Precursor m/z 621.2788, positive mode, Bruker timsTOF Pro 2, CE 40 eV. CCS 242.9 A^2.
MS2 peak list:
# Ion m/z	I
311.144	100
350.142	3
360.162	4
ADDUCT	[2M+H]+
NEUTRAL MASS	310.1351
FORMULA	C15H22N2O3S
